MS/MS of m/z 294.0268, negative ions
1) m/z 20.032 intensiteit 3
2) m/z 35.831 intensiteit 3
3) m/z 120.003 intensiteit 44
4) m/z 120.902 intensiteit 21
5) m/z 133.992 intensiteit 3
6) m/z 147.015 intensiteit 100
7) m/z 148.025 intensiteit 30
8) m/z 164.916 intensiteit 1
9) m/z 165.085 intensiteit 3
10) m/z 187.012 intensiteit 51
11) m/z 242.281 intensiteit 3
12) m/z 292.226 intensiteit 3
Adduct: [M-H]-
Candidate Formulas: C13H13NO3S2 (+1.3 ppm), C14H6FN5S (+4.3 ppm), C11H4F3N5O2 (+8.0 ppm), C7H9F4NO7 (+8.7 ppm); 51 CHNOPSFCl formulas within 10 ppm
Formula: C13H13NO3S2
Fragments: 147.015 C8H5NS-
Smiles: O=C(Nc1ccc2sc(C(=O)O)cc2c1)C(C)SC
Instrument: Bruker timsTOF Pro 2
Collision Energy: 60 eV
Ccs: 270.2
